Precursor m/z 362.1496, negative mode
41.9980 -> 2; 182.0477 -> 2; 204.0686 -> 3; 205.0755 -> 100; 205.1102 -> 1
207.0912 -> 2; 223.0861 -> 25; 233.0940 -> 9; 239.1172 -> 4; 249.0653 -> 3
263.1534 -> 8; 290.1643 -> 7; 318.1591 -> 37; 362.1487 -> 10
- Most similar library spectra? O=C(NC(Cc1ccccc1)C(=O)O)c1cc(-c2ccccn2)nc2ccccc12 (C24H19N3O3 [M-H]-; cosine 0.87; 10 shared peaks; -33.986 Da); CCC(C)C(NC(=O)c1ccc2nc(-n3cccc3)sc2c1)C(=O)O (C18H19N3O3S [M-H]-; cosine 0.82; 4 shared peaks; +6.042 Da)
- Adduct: [M-H]-
- Neutral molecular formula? C21H21N3O3
- Formula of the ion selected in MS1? C21H20N3O3-
- Which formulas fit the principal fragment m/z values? 318.1591 C20H20N3O-, 290.1643 C19H20N3-, 239.1172 C15H15N2O-, 223.0861 C14H11N2O-, 205.0755 C14H9N2-
- Losses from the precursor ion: CO2 (carbon dioxide) to 318.1591
- SMILES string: CC(C)CC(NC(=O)c1cc(-c2ccccn2)nc2ccccc12)C(=O)O
- MS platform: Orbitrap ID-X
- Which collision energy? NCE 20/30/60 merged
